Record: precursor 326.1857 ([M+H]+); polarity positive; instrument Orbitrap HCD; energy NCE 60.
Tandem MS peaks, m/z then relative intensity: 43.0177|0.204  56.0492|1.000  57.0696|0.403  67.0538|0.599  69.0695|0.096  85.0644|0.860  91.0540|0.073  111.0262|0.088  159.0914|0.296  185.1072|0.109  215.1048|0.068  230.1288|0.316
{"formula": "C19H23N3O2", "precursor_ion": "C19H24N3O2+", "fragments": "230.1288 C13H16N3O+; 185.1072 C12H13N2+; 159.0914 C10H11N2+; 85.0644 C5H9O+; 67.0538 C5H7+; 57.0696 C4H9+; 56.0492 C3H6N+; 43.0177 C2H3O+", "smiles": "O=C(C1CCOCC1)N1CC(n2c(C3CC3)nc3ccccc32)C1"}
